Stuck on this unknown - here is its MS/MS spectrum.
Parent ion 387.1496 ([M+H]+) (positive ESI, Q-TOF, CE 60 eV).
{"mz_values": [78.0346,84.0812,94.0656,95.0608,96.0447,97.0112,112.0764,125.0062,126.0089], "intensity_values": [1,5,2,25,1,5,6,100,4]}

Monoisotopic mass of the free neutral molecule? 386.1413. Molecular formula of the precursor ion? C19H23N4O3S+. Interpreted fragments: 125.0062 C6H5OS+, 112.0764 C6H10NO+, 95.0608 C5H7N2+. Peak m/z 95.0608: C5H7N2+. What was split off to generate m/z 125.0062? C13H18N4O2. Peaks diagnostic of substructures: 84.0812 = tetrahydropyridinium (piperidine type). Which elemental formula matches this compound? C19H22N4O3S. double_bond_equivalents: 11. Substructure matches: amide; pyridine; piperidine; thiophene. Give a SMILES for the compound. Cc1ccc(C(=O)NCC(=O)N2CCC(C(=O)Nc3ccncc3)CC2)s1.
